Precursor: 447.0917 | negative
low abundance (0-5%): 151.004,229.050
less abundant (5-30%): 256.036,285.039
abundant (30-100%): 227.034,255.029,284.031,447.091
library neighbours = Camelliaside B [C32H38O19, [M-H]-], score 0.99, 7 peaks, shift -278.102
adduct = [M-H]-
formula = C21H20O11
fragments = 285.039 C15H9O6-, 284.031 C15H8O6-, 256.036 C14H8O5-, 255.029 C14H7O5-
diagnostic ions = 151.004 = flavonoid A-ring RDA ion (1,3A-)
class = Flavonoids / Flavonoid glycosides
np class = Shikimates and Phenylpropanoids / Flavonoids / Flavonols
smiles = Oc1cc(O)cc2oc(-c3ccc(O)cc3)c(OC3OC(CO)C(O)C(O)C3O)c(=O)c12
reported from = Camellia sinensis, Phaseolus vulgaris, Ginkgo biloba and 534 more
instrument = Orbitrap ID-X
collision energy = NCE 20/45/60 merged
